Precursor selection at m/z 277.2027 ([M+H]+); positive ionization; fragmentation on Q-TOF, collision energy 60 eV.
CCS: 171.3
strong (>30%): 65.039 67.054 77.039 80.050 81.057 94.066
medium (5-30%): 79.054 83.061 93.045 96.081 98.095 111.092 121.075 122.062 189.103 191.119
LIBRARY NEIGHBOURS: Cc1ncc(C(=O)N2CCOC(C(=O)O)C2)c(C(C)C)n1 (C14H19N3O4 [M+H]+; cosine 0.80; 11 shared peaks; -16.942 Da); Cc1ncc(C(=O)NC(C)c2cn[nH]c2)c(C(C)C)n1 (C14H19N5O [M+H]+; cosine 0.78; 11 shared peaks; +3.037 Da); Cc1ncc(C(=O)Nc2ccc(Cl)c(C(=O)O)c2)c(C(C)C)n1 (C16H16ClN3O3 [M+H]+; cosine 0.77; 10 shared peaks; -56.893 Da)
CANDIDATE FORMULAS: C15H24N4O (+1.5 ppm), C12H25FN4O2 (-2.6 ppm), C13H29N2O2P (-4.5 ppm), C14H29ClN2O (-5.1 ppm), C14H28O5 (+6.3 ppm); 7 CHNOPSFCl formulas within 10 ppm
FORMULA: C15H24N4O
SMILES: Cc1ncc(C(=O)N2CC(C)NC(C)C2)c(C(C)C)n1
